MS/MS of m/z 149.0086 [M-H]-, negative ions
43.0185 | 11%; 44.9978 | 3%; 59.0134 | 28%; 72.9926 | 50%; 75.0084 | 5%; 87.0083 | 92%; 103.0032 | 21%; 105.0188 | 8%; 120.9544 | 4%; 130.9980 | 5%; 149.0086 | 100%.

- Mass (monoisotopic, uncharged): 150.0164
- Formula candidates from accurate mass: C4H6O6 (-3.7 ppm)
- Give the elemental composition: C4H6O6
- Which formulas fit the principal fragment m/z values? 130.9980 C4H3O5-, 105.0188 C3H5O4-, 103.0032 C3H3O4-, 87.0083 C3H3O3-, 75.0084 C2H3O3-, 72.9926 C2HO3-, 59.0134 C2H3O2-, 43.0185 C2H3O-
- Can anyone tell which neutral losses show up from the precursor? H2O (water) to 130.9980; CO2 (carbon dioxide) to 105.0188; CH2O2 (formic acid (or H2O + CO)) to 103.0032
- Sum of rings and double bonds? 2
- What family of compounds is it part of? Carbohydrates and carbohydrate conjugates
- From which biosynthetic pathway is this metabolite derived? Fatty acids > Fatty Acids and Conjugates > Hydroxy fatty acids
- Putative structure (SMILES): C(=O)(O)C(O)C(O)C(=O)O
- Compound: Tartaric acid
- Which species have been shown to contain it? Punica granatum, Vitis vinifera, Tamarindus indica, among others
- MS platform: Orbitrap ID-X
- CE: NCE 20%
